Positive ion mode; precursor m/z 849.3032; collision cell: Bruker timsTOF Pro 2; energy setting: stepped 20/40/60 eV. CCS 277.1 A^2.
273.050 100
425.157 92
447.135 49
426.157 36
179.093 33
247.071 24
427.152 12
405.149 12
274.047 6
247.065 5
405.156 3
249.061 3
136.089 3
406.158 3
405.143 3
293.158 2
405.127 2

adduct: [2M+H]+
formula: C21H21FN6OS
smiles: Cc1nn(Cc2ccc(F)cc2)c2sc(C(=O)N3CCCCC3c3nc[nH]n3)cc12
